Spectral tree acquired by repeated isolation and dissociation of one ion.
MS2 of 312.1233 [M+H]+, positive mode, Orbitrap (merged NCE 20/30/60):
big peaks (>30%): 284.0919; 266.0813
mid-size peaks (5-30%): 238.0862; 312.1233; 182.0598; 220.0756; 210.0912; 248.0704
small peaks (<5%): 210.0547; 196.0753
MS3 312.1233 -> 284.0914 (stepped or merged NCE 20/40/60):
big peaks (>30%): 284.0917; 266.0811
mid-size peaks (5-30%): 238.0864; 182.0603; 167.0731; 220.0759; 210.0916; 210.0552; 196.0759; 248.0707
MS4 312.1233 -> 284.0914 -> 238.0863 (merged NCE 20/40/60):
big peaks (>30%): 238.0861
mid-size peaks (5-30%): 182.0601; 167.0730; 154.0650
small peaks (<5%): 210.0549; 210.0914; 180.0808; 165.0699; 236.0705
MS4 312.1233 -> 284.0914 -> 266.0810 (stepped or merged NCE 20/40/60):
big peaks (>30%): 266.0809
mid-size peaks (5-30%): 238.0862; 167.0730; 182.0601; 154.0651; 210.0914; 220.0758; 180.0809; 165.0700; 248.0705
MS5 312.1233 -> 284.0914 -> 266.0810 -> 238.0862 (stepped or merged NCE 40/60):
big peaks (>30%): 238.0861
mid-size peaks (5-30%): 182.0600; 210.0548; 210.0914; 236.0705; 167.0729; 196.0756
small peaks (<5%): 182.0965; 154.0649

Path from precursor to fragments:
C18H18NO4+ -(C2H4)-> C16H14NO4+ -(CH2O2)-> C15H12NO2+
C18H18NO4+ -(C2H4)-> C16H14NO4+ -(H2O)-> C16H12NO3+ -(CO)-> C15H12NO2+
Give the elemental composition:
C18H17NO4
What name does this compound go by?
ethyl 2,5-dioxo-1-phenyl-1,2,5,6,7,8-hexahydro-3-quinolinecarboxylate
Resolved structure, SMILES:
CCOC(=O)c1cc2c(n(-c3ccccc3)c1=O)CCCC2=O
